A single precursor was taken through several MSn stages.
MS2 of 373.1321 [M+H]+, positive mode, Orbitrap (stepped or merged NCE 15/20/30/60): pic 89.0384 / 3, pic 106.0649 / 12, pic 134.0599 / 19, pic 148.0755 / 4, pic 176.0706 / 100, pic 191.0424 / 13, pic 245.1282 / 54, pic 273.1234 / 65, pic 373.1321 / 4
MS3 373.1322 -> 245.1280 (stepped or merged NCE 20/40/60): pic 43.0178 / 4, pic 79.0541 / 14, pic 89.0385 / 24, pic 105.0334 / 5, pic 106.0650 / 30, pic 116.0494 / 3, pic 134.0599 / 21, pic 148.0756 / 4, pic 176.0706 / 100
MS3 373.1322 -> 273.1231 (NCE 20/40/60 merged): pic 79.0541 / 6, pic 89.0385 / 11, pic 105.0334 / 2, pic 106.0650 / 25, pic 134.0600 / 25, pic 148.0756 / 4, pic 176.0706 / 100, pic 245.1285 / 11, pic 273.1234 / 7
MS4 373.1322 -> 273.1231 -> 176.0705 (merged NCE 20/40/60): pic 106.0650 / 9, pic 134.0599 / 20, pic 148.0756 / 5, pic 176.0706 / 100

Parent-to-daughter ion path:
C18H21N4O3S+ -(C4H4N2OS)-> C14H17N2O2+
C18H21N4O3S+ -(C3H4N2S)-> C15H17N2O3+ -(C5H7NO)-> C10H10NO2+
formula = C18H20N4O3S
smiles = CC(=O)NCc1ccc(C(=O)N2CCCC2C(=O)Nc2nccs2)cc1
